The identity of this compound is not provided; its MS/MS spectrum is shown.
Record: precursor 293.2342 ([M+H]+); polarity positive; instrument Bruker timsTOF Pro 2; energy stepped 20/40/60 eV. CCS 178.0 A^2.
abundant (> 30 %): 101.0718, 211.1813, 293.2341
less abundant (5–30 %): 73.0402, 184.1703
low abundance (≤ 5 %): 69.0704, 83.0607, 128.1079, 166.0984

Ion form [M+H]+; neutral M computed as 293.2342 - 1.0073 = 292.2269.
10 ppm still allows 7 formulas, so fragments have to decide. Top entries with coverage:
C13H29FN4O2 -1.8 ppm, 36%
C16H28N4O +2.1 ppm, 100%
C14H33N2O2P -3.6 ppm, 38%
C9H25FN10 +7.4 ppm, 72%
Fragment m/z 101.0718 (C4H9N2O+) is derivable from C16H28N4O only; C9H25FN10 lacks the atoms for it.
C16H28N4O accounts for the largest share of fragment intensity and is selected (+2.1 ppm, RDBE 5).
Going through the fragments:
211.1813 C12H23N2O+, loss of C4H6N2
166.0984 C8H12N3O+, loss of C8H17N
128.1079 C7H14NO+, loss of C9H15N3
101.0718 C4H9N2O+, loss of C12H20N2
73.0402 C2H5N2O+, loss of C14H24N2
69.0704 C5H9+, loss of C11H20N4O
Pieces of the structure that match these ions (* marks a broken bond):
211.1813 *CCCNC(=O)NC(C)C1CCCCC1
166.0984 *C(=O)NCCCn1ccnc1C
73.0402 *CNC(=O)N*
69.0704 *CCCCC*
ID: Cc1nccn1CCCNC(=O)NC(C)C1CCCCC1  FORMULA: C16H28N4O
